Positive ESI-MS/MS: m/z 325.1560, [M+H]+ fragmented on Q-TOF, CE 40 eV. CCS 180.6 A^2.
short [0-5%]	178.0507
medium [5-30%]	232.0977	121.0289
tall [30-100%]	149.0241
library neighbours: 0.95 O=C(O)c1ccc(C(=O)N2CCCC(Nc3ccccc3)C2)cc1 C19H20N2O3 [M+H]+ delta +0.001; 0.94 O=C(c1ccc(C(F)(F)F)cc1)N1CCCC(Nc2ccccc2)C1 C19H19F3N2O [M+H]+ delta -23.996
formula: C19H20N2O3
smiles: O=C(O)c1cccc(C(=O)N2CCCC(Nc3ccccc3)C2)c1
